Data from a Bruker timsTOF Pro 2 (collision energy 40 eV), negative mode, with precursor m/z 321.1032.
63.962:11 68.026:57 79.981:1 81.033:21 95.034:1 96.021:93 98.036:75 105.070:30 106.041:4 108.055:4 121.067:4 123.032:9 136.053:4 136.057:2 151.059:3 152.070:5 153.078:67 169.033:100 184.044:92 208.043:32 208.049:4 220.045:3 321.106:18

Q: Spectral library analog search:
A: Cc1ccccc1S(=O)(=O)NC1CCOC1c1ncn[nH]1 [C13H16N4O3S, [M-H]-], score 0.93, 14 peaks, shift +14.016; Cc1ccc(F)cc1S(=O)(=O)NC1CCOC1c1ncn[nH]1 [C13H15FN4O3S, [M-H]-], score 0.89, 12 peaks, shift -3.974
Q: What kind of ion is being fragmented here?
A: [M-H]-
Q: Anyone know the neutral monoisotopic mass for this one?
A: 322.1100
Q: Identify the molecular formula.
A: C14H18N4O3S
Q: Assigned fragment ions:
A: 208.043 C10H10NO2S-, 184.044 C8H10NO2S-, 169.033 C8H9O2S-, 153.078 C6H9N4O-, 105.070 C8H9-, 98.036 C3H4N3O-, 96.021 C3H2N3O-, 68.026 C2H2N3-
Q: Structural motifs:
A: sulfonamide; benzene ring
Q: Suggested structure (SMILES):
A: c1c(C)ccc(S(=O)(=O)NC2CCOC2c2ncn[nH]2)c1C
